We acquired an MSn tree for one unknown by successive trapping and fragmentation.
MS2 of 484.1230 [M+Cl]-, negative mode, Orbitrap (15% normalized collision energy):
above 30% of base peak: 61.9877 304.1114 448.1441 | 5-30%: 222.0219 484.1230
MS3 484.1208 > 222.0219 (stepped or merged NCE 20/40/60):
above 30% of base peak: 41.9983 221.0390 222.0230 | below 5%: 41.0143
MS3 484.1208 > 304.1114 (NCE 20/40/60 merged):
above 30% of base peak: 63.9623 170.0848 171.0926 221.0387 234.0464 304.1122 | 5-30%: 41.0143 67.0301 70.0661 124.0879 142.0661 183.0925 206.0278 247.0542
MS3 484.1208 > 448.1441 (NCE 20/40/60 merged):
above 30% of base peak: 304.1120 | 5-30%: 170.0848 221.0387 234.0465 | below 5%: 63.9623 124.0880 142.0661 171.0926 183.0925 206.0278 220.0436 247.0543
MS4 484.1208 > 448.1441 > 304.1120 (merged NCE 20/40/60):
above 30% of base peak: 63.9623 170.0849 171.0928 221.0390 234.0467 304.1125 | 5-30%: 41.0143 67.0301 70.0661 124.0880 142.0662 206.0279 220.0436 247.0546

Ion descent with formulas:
C23H23ClN5O3S- -(ClH)-> C23H22N5O3S- -(C8H4N2O)-> C15H18N3O2S-
Assigned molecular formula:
C23H23N5O3S
Any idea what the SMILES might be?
C1(c2ccccc2)=C(C)C(N2CCCN(C(=O)Nc3cccc(C#N)c3)CC2)=NS1(=O)=O
Can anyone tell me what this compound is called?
N-(3-CYANOPHENYL)-4-(4-METHYL-1,1-DIOXIDO-5-PHENYL-3-ISOTHIAZOLYL)-1,4-DIAZEPANE-1-CARBOXAMIDE
